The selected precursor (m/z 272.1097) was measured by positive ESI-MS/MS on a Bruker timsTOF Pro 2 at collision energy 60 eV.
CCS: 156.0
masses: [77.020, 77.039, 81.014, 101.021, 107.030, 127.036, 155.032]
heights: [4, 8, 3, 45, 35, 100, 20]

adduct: [M+H]+
candidate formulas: C13H15F2NO3 (+1.6 ppm), C7H16F2N5O2P (+5.4 ppm), C11H12F3N5 (-7.6 ppm); 23 CHNOPSFCl formulas within 10 ppm
formula: C13H15F2NO3
fragments: 155.032 C8H5F2O+, 127.036 C7H5F2+, 77.039 C6H5+
smiles: CCCN(CC(=O)O)C(=O)c1cc(F)c(C)cc1F
